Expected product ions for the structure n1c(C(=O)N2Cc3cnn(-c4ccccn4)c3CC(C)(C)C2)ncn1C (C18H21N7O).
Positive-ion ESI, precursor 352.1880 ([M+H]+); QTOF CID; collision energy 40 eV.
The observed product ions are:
          m/z    intensidad    asignación
      110.036            47      C4H4N3O+
      118.054            51       C7H6N2+
      145.077           277       C9H9N2+
      157.064            59
      170.072            26      C10H8N3+
      171.080            45
      172.088          1000     C10H10N3+
      226.135            91     C14H16N3+
Ion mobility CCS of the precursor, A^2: 180.8
